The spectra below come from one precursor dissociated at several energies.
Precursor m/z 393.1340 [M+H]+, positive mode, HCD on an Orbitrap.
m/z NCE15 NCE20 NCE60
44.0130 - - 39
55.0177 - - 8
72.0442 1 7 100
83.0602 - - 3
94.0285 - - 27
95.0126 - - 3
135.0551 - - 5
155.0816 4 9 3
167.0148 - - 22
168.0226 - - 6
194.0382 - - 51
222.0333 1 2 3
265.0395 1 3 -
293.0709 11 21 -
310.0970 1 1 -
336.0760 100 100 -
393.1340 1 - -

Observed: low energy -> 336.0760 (C13H14N5O4S+) base peak; high energy -> 72.0442 (C3H6NO+) base peak.
{"fragments": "336.0760 C13H14N5O4S+; 293.0709 C12H13N4O3S+; 194.0382 C8H8N3OS+; 167.0148 C6H5N3OS+; 72.0442 C3H6NO+; 44.0130 CH2NO+", "formula": "C16H20N6O4S", "smiles": "CC(Sc1nnc(-c2ccco2)n1CCC(N)=O)C(=O)NC(=O)NC1CC1"}
